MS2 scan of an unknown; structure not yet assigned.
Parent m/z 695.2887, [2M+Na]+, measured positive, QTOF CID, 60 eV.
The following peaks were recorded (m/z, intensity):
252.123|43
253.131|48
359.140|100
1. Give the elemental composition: C17H24N2O3S
2. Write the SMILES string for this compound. N1(C2CC2)CCC(Nc2cccc(CS(=O)(=O)C(C)C)c2)C1=O
3. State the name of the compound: 1-cyclopropyl-3-({3-[(propane-2-sulfonyl)methyl]phenyl}amino)pyrrolidin-2-one
